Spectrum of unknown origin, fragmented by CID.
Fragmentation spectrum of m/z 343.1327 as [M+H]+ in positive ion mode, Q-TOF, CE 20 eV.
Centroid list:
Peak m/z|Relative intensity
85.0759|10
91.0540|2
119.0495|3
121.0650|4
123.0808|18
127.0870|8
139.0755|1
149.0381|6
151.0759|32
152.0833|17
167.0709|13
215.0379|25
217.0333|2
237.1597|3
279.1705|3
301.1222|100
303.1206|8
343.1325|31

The [M+H]+ assignment implies a neutral mass of 343.1327 - 1.0073 = 342.1254 Da.
Only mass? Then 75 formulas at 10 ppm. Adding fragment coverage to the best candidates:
C13H16F2N6O3 +0.7 ppm, 94%
C14H20FN4O3P -0.8 ppm, 95%
C15H22N2O5S +1.4 ppm, 96%
C9H23N6O4PS +4.4 ppm, 96%
Candidate C15H22N2O5S preferred (+1.4 ppm, RDBE 6); candidates such as C9H23N6O4PS achieve the same coverage only with more heteroatom kinds.
Fragment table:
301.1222 C13H21N2O4S+, loss of ketene (C2H2O)
215.0379 C9H11O4S+, loss of C6H12N2O
152.0833 C9H12O2+, loss of C6H11N2O3S
151.0759 C9H11O2+, loss of C6H12N2O3S
149.0381 C4H9N2O2S+, loss of C11H14O3
127.0870 C6H11N2O+, loss of C9H12O4S
123.0808 C8H11O+, loss of C7H12N2O4S
121.0650 C8H9O+, loss of C7H14N2O4S
85.0759 C4H9N2+, loss of C11H14O5S
Candidate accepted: COc1cc(S(=O)(=O)N2CCN(C(C)=O)CC2)c(OC)cc1C, C15H22N2O5S.
